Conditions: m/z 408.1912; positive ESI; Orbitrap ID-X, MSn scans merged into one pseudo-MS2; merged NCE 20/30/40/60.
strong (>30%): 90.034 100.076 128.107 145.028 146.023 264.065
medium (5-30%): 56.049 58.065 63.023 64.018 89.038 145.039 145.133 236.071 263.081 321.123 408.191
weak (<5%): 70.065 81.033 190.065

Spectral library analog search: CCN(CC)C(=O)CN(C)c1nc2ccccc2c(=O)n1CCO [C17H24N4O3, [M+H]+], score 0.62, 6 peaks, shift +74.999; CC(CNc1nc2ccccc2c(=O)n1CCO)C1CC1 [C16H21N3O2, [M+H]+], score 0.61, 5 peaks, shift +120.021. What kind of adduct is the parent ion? [M+H]+. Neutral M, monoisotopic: 407.1845. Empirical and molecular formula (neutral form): C23H25N3O4. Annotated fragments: 264.065 C16H10NO3+; 146.023 C8H4NO2+; 90.034 C6H4N+. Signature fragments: 100.076 = methylene-morpholinium. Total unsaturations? 13. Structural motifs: amide, tertiary amine, benzene ring, morpholine, furan. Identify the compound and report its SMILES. O=C(Nc1ccccc1C(=O)NCCCN1CCOCC1)c1cc2ccccc2o1.
